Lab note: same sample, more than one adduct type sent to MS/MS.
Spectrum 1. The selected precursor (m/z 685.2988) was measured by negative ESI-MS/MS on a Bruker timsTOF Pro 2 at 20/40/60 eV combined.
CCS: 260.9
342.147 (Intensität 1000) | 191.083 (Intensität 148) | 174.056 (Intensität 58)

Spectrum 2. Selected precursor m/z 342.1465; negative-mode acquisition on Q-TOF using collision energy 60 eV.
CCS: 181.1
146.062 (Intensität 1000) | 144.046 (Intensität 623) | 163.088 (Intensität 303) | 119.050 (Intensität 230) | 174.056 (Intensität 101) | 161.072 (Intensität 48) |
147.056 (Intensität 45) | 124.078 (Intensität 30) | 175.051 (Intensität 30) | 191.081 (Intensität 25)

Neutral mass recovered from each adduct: 343.1530 from 685.2988 as [2M-H]-; 343.1538 from 342.1465 as [M-H]-.
Formula:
C18H21N3O4
Interpreted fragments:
from the [M-H]- precursor, 174.056 C10H8NO2-, 163.088 C9H11N2O-, 146.062 C9H8NO-, 144.046 C9H6NO-, 119.050 C8H7O-
What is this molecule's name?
3-[1-(5-methylfuran-2-yl)ethyl]-1-[1-(3-oxo-3,4-dihydro-2H-1,4-benzoxazin-6-yl)ethyl]urea
Write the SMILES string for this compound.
Cc1ccc(C(C)NC(=O)NC(C)c2ccc3c(c2)NC(=O)CO3)o1
